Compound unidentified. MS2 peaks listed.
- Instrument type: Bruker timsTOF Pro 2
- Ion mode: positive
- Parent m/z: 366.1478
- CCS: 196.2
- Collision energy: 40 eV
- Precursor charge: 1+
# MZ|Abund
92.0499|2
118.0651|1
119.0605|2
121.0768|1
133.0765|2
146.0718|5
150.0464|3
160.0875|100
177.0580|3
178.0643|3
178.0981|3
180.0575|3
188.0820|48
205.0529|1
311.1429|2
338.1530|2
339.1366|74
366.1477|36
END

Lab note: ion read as [M+H]+, so M = 366.1478 - 1.0073 = 365.1405 Da.
We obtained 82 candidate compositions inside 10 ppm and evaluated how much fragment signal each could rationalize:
C17H23N3O4S -1.1 ppm, 100%
C18H16FN7O +1.3 ppm, 100%
C15H17F2N7O2 -1.8 ppm, 100%
C16H21FN5O2P -3.2 ppm, 100%
NOTE: C18H16FN7O and C17H23N3O4S tie on coverage -> reporting C18H16FN7O (+1.3 ppm, RDBE 14)
Proposed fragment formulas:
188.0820 C10H10N3O+, loss of C8H7FN4
177.0580 C8H6FN4+, loss of C10H11N3O
160.0875 C9H10N3+, loss of C9H7FN4O
146.0718 C8H8N3+, loss of C10H9FN4O
Structure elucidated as Cc1cc(C(=O)Nc2ccc(-n3cncn3)c(F)c2)c2c(C)nn(C)c2n1; its formula is C18H16FN7O.
